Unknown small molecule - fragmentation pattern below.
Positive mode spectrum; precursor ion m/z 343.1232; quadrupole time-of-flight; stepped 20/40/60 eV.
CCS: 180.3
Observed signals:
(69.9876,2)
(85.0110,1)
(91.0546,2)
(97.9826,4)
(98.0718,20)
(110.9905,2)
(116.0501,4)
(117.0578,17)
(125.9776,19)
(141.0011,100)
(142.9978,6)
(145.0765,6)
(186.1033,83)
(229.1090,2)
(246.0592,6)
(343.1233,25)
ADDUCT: [M+H]+
FORMULA: C17H18N4O2S
SMILES: n1nc(C(NC(=O)c2sccc2OC)c2ccccc2)n(C)c1C
